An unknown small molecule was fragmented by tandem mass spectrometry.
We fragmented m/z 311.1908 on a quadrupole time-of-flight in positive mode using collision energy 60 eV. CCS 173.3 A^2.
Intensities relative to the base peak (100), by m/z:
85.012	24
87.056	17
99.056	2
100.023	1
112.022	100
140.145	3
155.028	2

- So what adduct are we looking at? [M+H]+
- What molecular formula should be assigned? C15H26N4OS
- SMILES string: CCC1CCCCN1CCNC(=O)NCc1scnc1C
